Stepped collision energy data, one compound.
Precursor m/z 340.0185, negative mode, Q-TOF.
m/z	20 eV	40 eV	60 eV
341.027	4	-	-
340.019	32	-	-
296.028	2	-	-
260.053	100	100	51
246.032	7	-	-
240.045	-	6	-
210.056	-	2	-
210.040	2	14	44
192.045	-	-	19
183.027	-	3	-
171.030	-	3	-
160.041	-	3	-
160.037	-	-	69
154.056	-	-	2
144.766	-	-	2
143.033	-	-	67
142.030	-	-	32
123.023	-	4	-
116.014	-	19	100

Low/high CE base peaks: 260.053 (C14H8F2NO2-) / 116.014 (C7H2NO-).
adduct	[M-H]-
fragments	260.053 C14H8F2NO2-, 192.045 C13H6NO-, 143.033 C7H5F2O-, 116.014 C7H2NO-
formula	C15H10ClF2NO4
name	2-chloro-5-[3-(difluoromethoxy)benzamido]benzoic acid
smiles	O=C(Nc1ccc(Cl)c(C(=O)O)c1)c1cccc(OC(F)F)c1
